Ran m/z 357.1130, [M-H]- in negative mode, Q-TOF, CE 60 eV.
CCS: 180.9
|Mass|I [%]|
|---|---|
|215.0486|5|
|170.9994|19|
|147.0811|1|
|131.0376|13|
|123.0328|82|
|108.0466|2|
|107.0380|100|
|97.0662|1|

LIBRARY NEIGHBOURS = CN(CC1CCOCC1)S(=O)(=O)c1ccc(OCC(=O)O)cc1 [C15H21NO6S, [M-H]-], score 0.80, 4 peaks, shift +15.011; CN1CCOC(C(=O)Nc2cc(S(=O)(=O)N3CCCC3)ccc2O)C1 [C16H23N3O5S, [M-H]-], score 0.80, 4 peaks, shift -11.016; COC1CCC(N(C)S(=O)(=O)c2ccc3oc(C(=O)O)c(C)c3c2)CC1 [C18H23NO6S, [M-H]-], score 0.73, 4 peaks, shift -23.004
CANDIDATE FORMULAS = C15H22N2O6S (+1.2 ppm), C17H19N4O3P (+2.2 ppm), C17H24Cl2N2O2 (-3.4 ppm); 96 CHNOPSFCl formulas within 10 ppm
FORMULA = C15H22N2O6S
PRECURSOR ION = C15H21N2O6S-
FRAGMENTS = 170.9994 C6H5NO3S-; 123.0328 C6H5NO2-; 107.0380 C6H5NO-
RDBE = 6
SMILES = CN(C)S(=O)(=O)c1ccc(O)c(NC(=O)CC(C)(C)CC(=O)O)c1
